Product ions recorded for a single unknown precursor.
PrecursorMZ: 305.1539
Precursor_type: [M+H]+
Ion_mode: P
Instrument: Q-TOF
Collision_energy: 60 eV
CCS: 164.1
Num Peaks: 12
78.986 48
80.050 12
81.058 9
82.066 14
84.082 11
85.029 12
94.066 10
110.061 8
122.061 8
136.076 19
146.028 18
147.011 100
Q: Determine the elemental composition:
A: C13H24N2O4S
Q: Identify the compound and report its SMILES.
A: COCCN1CCCN(C(=O)C2(S(C)(=O)=O)CC2)CC1
